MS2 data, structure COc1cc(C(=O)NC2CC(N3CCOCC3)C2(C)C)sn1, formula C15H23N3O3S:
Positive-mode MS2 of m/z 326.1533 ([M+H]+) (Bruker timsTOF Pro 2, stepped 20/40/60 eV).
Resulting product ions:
79.055 [3] <C6H7+> | 81.071 [7] <C6H9+> | 83.991 [9] <C3H2NS+> | 84.975 [2] <C3HOS+> | 98.978 [8] <C3HNOS+> | 141.996 [100] <C5H4NO2S+> | 159.023 [2] | 168.139 [3] <C10H18NO+> | 239.085 [9] <C11H15N2O2S+> | 326.154 [76] <C15H24N3O3S+>
